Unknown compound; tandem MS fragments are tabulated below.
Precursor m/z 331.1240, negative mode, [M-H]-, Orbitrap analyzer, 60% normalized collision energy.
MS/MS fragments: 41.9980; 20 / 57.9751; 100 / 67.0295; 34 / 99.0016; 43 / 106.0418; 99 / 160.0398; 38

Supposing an [M-H]- ion, M works out to 331.1240 + 1.0073 = 332.1313 Da.
28 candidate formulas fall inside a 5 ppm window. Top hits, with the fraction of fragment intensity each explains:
C13H21FN4O3S -1.7 ppm, 100%
C16H20N4O2S +1.7 ppm, 100%
C14H25N2O3PS -3.2 ppm, 100%
Parsimony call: C16H20N4O2S (+1.7 ppm, RDBE 9) beats C13H21FN4O3S, which covers the fragments equally but needs more heteroatom kinds.
Main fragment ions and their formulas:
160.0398 C9H6NO2-, loss of C7H13N3S
99.0016 C3H3N2S-, loss of C13H16N2O2
67.0295 C3H3N2-, loss of C13H16N2O2S
41.9980 CNO-, loss of C15H19N3OS; cyanate
Best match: Cc1nnc(N2CC(NC(=O)c3ccc(OC(C)C)cc3)C2)s1 [C16H20N4O2S]
Isomers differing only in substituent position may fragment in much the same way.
